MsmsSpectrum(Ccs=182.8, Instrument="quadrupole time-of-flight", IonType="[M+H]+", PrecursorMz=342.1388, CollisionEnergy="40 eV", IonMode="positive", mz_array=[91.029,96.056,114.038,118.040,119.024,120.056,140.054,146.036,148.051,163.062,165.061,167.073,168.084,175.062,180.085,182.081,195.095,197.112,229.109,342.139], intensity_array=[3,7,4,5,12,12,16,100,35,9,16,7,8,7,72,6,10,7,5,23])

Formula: C17H19N5OS
Smiles: c1cc2nncn2cc1C(=O)N1CCCC(c2nc(C)c(C)s2)C1
